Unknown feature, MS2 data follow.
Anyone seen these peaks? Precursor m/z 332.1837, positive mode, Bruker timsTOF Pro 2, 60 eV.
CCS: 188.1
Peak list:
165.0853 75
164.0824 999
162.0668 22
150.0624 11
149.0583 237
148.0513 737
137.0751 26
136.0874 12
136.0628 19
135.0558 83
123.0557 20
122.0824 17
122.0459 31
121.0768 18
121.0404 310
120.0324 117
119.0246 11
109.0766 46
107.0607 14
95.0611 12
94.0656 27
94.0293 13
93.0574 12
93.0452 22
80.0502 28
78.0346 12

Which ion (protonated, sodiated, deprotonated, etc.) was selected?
[M+H]+
Monoisotopic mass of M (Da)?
331.1757
Which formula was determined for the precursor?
C15H22N7O2+
Base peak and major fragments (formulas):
164.0824 C8H10N3O+; 148.0513 C7H6N3O+; 135.0558 C7H7N2O+; 121.0404 C6H5N2O+; 109.0766 C6H9N2+
What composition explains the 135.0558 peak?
C7H7N2O+
For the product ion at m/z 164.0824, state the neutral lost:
C7H12N4O
Q: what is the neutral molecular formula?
C15H21N7O2
What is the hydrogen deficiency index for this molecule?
9
Substructures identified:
methoxy; aniline nitrogen; urea; pyridine; pyrrolidine
SMILES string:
COC1CN(C(=O)Nc2cncc(N(C)C)c2)CC1c1c[nH]nn1
